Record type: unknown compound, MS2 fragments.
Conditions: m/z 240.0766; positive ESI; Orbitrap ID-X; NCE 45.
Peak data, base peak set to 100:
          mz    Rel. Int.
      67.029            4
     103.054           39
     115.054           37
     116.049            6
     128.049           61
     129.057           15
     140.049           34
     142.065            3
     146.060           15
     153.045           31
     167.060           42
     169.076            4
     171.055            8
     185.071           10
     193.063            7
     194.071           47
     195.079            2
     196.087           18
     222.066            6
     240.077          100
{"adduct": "[M+H]+", "formula": "C13H9N3O2", "smiles": "O=C(O)c1cc2nccc(-c3ccccc3)n2n1", "name": "7-phenylpyrazolo[1,5-a]pyrimidine-2-carboxylic acid"}
